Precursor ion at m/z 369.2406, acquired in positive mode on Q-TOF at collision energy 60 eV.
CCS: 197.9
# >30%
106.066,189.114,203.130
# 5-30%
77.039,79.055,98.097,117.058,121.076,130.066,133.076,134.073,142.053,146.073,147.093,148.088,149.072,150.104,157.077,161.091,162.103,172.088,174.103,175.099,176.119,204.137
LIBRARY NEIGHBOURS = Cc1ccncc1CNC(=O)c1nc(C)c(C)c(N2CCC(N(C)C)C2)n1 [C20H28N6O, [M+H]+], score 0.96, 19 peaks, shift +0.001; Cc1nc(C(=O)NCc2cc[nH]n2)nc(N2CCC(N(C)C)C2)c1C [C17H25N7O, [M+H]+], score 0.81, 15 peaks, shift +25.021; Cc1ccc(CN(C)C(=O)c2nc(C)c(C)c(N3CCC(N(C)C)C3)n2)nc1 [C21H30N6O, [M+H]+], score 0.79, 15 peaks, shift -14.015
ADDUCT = [M+H]+
FORMULA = C20H28N6O
FRAGMENTS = 203.130 C11H15N4+; 189.114 C10H13N4+; 106.066 C7H8N+
RDBE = 10
SMILES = Cc1cncc(CNC(=O)c2nc(C)c(C)c(N3CCC(N(C)C)C3)n2)c1
